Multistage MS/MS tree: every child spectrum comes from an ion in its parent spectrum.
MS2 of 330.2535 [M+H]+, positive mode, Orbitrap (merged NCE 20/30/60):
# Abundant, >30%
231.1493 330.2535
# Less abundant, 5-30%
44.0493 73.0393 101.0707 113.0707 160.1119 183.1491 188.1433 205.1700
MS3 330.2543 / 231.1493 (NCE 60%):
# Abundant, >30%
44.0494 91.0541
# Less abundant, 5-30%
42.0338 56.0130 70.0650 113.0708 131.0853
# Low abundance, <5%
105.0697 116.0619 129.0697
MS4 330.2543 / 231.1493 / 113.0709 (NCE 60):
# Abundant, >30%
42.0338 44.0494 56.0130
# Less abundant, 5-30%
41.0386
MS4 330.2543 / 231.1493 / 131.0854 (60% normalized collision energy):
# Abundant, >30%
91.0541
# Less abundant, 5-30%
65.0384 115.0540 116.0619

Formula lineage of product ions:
C20H32N3O+, minus C6H13N gives C14H19N2O+, minus C9H10 gives C5H9N2O+
C20H32N3O+, minus C6H13N gives C14H19N2O+, minus C4H8N2O gives C10H11+
Q: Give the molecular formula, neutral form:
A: C20H31N3O
Q: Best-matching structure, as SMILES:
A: C1CCCCC1NC(=O)NCCCN1CCC(c2ccccc2)C1
